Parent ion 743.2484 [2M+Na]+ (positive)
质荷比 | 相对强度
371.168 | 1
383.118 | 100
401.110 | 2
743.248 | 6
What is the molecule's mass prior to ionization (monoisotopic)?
360.1285
Anyone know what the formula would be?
C19H18F2N2O3
Which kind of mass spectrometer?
Bruker timsTOF Pro 2
CE:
20 eV
CCS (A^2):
254.6
